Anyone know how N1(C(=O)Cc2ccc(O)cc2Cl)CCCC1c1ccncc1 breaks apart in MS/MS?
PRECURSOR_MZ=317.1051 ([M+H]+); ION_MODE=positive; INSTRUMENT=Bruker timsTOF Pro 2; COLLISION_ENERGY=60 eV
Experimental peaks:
70.0649 3
77.0394 17
78.0468 4
79.0425 6
80.0502 32
93.0584 4
106.0662 8
117.0576 3
119.0615 3
121.0766 8
141.0107 100
147.0933 6
CCS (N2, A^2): 175.2
